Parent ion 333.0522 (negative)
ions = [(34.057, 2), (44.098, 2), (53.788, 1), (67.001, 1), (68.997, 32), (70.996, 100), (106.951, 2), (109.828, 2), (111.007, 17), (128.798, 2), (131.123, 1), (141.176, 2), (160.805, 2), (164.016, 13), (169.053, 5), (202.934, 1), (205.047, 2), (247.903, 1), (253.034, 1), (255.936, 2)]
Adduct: [M-H]-
Candidate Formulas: C9H12FN6O5P (+1.2 ppm), C13H13F3N2O3S (-1.3 ppm), C10H14N4O7S (+3.5 ppm), C18H11ClN4O (-8.0 ppm); 107 CHNOPSFCl formulas within 10 ppm
Formula: C13H13F3N2O3S
Fragments: 111.007 C3H2F3O-, 68.997 CF3-
Smiles: C(O)(CCNC(=O)c1nc(-c2ccco2)sc1C)C(F)(F)F
Instrument: Bruker timsTOF Pro 2
Collision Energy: 60 eV
Ccs: 182.4
